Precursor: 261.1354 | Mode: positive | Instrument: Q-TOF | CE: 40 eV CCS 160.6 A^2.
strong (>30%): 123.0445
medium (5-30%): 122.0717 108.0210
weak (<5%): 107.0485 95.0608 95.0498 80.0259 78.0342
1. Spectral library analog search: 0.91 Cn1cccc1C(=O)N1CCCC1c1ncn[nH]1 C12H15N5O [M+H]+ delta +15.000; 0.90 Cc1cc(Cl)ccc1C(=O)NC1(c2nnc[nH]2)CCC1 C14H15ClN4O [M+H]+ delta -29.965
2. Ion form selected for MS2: [M+H]+
3. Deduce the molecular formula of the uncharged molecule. C13H16N4O2
4. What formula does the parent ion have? C13H17N4O2+
5. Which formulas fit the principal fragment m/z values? 123.0445 C7H7O2+; 122.0717 C6H8N3+; 108.0210 C4H2N3O+
6. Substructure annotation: amide; furan
7. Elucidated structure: CCc1occc1C(=O)NC1(c2nnc[nH]2)CCC1
8. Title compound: 2-ethyl-N-[1-(4H-1,2,4-triazol-3-yl)cyclobutyl]furan-3-carboxamide
